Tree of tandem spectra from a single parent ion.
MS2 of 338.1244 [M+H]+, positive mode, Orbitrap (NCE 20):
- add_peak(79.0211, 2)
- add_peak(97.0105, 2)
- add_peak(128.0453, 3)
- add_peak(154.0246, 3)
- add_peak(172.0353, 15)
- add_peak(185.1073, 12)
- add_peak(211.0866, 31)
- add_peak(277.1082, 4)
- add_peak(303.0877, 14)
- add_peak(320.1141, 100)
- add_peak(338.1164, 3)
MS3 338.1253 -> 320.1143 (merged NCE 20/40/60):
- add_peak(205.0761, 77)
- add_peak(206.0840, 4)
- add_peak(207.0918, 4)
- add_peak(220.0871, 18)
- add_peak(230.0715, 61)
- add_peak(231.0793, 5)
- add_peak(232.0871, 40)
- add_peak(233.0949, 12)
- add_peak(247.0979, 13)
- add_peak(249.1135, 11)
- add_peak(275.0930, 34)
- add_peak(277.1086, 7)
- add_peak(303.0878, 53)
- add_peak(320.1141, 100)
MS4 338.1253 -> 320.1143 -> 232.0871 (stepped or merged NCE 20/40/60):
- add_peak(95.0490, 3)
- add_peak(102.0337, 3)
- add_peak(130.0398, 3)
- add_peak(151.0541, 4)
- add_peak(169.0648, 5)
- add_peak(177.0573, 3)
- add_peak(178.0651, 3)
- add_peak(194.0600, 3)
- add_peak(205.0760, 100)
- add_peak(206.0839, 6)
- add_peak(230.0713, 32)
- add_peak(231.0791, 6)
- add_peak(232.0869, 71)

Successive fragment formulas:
C17H16N5O3+ -(H2O)-> C17H14N5O2+
Q: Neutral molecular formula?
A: C17H15N5O3
Q: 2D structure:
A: c1cccc(Nc2ccccc2NC(=O)c2[nH]c(=O)[nH]c(=O)c2N)c1
Q: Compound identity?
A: 5-amino-2,6-dioxo-N-[2-(phenylamino)phenyl]-1,2,3,6-tetrahydropyrimidine-4-carboxamide
